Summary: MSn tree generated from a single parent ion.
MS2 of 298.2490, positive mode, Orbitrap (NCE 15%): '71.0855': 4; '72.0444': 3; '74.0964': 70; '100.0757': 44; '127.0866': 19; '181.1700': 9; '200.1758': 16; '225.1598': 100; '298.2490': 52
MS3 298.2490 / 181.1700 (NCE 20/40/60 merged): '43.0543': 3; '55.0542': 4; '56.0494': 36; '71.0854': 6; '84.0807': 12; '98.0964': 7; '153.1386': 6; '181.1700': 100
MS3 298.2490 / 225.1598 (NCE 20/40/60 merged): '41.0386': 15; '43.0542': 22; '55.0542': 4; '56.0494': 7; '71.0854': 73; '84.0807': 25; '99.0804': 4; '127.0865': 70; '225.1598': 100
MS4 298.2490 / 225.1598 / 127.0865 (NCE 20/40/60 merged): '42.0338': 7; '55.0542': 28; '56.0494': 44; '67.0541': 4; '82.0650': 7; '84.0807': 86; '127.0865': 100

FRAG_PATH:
C16H32N3O2+, minus C5H11NO2 gives C11H21N2+
C16H32N3O2+, minus C4H11N gives C12H21N2O2+, minus C6H10O gives C6H11N2O+
{"adduct": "[M+H]+", "formula": "C16H31N3O2", "smiles": "CCC(CC)C(=O)N1CCC(NC(=O)N(CC)CC)CC1"}
